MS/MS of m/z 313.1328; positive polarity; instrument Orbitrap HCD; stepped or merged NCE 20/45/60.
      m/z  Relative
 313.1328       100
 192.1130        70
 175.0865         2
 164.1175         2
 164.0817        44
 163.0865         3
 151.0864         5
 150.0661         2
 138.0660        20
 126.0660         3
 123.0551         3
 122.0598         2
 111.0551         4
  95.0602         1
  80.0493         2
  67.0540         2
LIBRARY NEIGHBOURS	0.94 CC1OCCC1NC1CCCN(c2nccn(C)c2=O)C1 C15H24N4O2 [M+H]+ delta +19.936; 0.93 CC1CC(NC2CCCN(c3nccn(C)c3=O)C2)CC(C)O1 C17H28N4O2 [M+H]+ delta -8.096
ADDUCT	[M+H]+
FORMULA	C13H20N4O3S
SMILES	Cn1ccnc(N2CCCC(NS(=O)(=O)C3CC3)C2)c1=O
